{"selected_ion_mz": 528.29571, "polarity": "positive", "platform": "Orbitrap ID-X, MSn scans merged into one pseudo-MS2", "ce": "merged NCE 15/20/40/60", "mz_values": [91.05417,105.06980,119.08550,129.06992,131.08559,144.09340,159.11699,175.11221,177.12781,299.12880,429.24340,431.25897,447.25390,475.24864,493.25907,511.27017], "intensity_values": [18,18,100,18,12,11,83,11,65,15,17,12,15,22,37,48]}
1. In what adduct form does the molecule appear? [M+NH4]+
2. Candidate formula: C30H38O7
3. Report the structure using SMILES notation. C=C1C(=O)OC2CC(C)C3(O)C=C(C(C)=O)C4(CC3CC12)C(=O)OC1CC(C)C(CCC(C)=O)=CCC14
